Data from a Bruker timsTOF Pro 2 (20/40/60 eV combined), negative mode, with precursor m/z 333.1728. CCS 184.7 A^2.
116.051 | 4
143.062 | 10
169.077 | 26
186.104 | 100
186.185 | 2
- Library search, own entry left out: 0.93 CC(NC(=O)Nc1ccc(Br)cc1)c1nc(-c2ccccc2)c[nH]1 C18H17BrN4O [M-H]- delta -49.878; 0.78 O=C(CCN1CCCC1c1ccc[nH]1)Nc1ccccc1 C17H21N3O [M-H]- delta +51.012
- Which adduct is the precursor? [M-H]-
- Molecular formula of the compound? C20H22N4O
- Fragmentation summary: 186.104 C11H12N3-, 169.077 C11H9N2-, 143.062 C9H7N2-
- Proposed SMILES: CC(NC(=O)NCCc1ccccc1)c1nc(-c2ccccc2)c[nH]1
